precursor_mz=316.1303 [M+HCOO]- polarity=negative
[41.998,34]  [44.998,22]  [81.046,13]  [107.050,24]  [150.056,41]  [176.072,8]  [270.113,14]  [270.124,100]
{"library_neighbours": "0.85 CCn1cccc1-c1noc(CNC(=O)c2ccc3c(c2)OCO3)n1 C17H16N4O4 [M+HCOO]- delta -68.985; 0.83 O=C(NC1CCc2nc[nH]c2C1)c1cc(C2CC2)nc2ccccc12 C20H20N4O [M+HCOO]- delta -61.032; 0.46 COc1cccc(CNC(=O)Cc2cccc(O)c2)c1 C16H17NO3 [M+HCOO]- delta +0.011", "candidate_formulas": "C15H17N3O2 (+0.1 ppm), C12H21ClF3N (+2.3 ppm), C10H20F3N3S (-3.3 ppm); 10 CHNOPSFCl formulas within 5 ppm", "formula": "C15H17N3O2", "neutral_losses": "CH2O2 (formic acid from the adduct) to 270.124", "smiles": "COc1cccc(C(=O)NC2CCc3nc[nH]c3C2)c1", "instrument": "Orbitrap ID-X, MSn scans merged into one pseudo-MS2", "collision_energy": "merged NCE 15/20/40/60"}
